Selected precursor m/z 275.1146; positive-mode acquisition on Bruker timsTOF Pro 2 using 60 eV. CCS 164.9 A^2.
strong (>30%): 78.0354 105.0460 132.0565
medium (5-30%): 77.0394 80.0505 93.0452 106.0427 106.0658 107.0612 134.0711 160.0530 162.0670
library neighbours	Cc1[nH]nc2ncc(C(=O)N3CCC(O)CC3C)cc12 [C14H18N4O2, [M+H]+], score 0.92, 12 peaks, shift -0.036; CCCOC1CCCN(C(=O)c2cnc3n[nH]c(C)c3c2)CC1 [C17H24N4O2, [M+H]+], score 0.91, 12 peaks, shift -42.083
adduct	[M+H]+
formula	C13H14N4O3
smiles	Cc1[nH]nc2ncc(C(=O)N3CCC(C(=O)O)C3)cc12
